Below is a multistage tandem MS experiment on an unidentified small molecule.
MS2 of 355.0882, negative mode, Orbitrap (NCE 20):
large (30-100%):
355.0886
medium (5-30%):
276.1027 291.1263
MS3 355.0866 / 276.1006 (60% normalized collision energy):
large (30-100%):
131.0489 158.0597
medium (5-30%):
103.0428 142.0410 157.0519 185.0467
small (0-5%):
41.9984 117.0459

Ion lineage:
C17H15N4O3S-, minus CH3O2S gives C16H12N4O-
ADDUCT	[M-H]-
FORMULA	C17H16N4O3S
SMILES	CS(=O)(=O)Cc1ccc(C(=O)Nc2cccc(-c3ncn[nH]3)c2)cc1
